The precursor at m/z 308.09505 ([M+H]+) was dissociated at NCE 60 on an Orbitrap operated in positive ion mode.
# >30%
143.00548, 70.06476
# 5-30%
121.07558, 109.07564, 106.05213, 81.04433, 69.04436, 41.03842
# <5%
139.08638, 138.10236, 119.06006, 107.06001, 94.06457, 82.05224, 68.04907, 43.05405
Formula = C15H15ClFN3O
Smiles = O=C(Cc1c(F)cccc1Cl)N1CC(Cn2ccnc2)C1
